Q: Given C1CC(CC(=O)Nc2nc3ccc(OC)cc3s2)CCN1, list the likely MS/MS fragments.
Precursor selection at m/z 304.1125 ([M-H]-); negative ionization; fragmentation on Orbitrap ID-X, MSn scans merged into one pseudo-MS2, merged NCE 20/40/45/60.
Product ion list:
(57.9755, 97)
(84.9753, 6)
(108.9754, 14)
(130.0173, 7)
(135.9862, 65)
(162.9970, 71)
(164.0048, 69)
(179.0281, 8)
(190.9918, 50)
(231.0594, 5)
(289.0889, 100)
(304.1125, 73)
